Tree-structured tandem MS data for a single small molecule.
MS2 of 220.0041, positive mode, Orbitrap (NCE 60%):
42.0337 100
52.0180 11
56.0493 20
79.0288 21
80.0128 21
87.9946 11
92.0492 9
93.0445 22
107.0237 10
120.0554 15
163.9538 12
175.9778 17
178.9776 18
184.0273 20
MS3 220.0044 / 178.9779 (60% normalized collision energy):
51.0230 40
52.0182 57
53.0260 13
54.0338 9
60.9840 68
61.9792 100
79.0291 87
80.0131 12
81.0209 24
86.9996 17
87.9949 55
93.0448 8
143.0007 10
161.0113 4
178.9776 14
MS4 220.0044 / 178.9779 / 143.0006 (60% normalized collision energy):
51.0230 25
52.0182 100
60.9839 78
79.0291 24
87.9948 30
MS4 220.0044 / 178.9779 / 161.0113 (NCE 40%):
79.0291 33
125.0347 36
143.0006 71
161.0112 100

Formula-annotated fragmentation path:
C7H8Cl2N3O+, minus C2H3N gives C5H5Cl2N2O+, minus ClH gives C5H4ClN2O+
- Ion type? [M+H]+
- What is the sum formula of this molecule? C7H7Cl2N3O
- Name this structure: 5,8-DICHLORO-3,4-DIHYDRO-4-METHYL-2H-PYRIDAZINO[4,5-B][1,4]OXAZINE
- 2D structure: CN1CCOc2c(Cl)nnc(Cl)c21
